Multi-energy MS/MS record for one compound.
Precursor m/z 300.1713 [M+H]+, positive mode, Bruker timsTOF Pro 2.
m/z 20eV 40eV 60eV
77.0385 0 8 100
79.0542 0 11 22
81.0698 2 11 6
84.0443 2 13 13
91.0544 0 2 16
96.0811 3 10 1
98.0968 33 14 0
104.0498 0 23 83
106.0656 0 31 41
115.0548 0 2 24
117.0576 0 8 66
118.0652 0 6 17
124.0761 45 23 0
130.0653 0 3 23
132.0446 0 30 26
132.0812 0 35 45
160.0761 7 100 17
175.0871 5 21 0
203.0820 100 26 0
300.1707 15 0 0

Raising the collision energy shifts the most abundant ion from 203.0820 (C11H11N2O2+) to 77.0385 (C6H5+).
FRAGMENTS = 203.0820 C11H11N2O2+; 175.0871 C10H11N2O+; 160.0761 C10H10NO+; 132.0812 C9H10N+; 132.0446 C8H6NO+; 130.0653 C9H8N+; 124.0761 C7H10NO+; 118.0652 C8H8N+
FORMULA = C17H21N3O2
SMILES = C=CCN(CC=C)C(=O)NC1CCN(c2ccccc2)C1=O
